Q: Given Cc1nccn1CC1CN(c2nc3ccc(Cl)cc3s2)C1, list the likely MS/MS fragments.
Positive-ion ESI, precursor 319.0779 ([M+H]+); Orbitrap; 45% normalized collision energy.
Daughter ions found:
strong (>30%): 123.0916 [C7H11N2+]
medium (5-30%): 237.0251 [C11H10ClN2S+] 196.9935 [C8H6ClN2S+] 135.0916 [C8H11N2+] 95.0603 [C5H7N2+] 82.0650
weak (<5%): 94.0650 [C6H8N+]
